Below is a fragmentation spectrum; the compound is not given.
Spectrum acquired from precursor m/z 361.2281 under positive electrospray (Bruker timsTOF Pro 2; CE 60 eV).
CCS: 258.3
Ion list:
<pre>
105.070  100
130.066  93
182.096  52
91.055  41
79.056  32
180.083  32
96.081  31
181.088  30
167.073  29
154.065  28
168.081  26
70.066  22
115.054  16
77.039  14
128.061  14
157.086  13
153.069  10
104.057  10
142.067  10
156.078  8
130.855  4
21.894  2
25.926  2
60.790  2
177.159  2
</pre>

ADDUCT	[M+H]+
FORMULA	C24H28N2O
SMILES	CC(c1ccccc1)C(O)CN1CCC(c2ccnc3ccccc23)CC1
